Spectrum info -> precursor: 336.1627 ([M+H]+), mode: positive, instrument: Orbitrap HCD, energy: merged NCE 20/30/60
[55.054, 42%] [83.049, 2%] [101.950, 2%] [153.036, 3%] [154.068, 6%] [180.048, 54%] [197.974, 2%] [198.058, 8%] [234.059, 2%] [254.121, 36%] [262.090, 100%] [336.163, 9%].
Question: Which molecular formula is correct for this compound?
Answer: C18H25NO3S
Question: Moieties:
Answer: ester, amide, thiophene
Question: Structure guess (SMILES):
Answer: CCCCOC(=O)c1c(NC(=O)C2CCC2)sc2c1CCCC2
